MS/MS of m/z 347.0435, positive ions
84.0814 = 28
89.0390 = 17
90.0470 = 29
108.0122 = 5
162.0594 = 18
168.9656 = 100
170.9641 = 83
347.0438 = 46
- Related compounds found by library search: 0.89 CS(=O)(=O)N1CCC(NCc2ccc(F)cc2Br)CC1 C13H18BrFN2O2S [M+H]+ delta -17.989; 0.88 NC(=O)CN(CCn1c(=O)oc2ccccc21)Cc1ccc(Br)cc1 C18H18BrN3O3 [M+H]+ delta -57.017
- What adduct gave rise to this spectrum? [M+H]+
- Candidate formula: C13H19BrN2O2S
- Interpreted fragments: 168.9656 C7H6Br+; 90.0470 C7H6+; 84.0814 C5H10N+
- Please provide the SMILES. O=S(C)(=O)N1CCC(NCc2ccccc2Br)CC1
- Instrument: Bruker timsTOF Pro 2
- Which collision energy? 20/40/60 eV combined
- CCS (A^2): 164.2
